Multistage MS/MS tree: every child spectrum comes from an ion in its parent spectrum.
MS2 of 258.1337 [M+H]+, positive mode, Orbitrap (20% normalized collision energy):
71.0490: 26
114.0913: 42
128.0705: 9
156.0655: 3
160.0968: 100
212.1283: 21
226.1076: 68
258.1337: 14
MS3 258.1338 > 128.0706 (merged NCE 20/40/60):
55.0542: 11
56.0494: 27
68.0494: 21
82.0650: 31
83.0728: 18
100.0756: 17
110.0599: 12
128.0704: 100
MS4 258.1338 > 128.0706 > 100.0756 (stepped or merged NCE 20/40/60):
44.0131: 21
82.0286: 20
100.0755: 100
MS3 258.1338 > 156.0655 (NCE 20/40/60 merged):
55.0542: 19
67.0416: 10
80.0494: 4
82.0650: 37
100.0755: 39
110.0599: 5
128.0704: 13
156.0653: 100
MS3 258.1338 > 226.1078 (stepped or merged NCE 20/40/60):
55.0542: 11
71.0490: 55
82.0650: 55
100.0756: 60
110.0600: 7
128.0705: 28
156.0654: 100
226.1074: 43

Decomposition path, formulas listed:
C12H20NO5+ -(C6H10O3)-> C6H10NO2+ -(CO)-> C5H10NO+
C12H20NO5+ -(C5H10O2)-> C7H10NO3+
C12H20NO5+ -(CH4O)-> C11H16NO4+
Which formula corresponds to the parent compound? C12H19NO5. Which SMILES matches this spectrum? COCC1(C(=O)O)CCCN1C(=O)C1CCCO1.
